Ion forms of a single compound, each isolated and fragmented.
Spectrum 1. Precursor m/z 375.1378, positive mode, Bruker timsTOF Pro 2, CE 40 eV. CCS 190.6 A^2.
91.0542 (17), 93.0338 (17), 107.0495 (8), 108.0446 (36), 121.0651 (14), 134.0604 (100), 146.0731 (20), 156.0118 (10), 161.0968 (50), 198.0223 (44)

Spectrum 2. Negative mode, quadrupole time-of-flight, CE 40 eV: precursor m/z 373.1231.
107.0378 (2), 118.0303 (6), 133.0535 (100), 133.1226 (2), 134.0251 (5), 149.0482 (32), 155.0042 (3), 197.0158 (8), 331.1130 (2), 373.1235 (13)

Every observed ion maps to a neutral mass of 374.1305 from 375.1378 as [M+H]+, 374.1304 from 373.1231 as [M-H]-.
Q: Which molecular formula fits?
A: C19H22N2O4S
Q: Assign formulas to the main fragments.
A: from the [M+H]+ precursor, 198.0223 C8H8NO3S+, 161.0968 C11H13O+, 146.0731 C10H10O+, 134.0604 C8H8NO+, 91.0542 C7H7+
Q: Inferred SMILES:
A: COc1ccc(C2CCN(S(=O)(=O)c3ccc(NC(C)=O)cc3)C2)cc1
